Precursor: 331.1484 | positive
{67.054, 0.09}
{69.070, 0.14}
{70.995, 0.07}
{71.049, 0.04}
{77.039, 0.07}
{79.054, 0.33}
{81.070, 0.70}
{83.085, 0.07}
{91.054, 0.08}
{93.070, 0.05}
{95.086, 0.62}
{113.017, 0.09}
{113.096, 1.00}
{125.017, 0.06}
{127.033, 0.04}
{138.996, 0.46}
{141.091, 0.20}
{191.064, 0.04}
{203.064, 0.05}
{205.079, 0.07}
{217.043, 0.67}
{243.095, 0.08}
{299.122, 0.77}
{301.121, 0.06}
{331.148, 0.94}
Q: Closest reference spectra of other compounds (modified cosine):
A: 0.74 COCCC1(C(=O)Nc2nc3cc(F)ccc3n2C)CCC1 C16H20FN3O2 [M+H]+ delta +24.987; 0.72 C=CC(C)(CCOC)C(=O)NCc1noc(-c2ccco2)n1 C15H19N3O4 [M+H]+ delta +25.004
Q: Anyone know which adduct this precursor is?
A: [M+H]+
Q: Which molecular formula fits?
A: C18H22N2O2S
Q: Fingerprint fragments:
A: 91.054 = benzyl/tropylium
Q: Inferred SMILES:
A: C=CC(C)(CCOC)C(=O)Nc1nc(Cc2ccccc2)cs1
Q: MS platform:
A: Bruker timsTOF Pro 2
Q: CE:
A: 20/40/60 eV combined
Q: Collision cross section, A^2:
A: 177.8
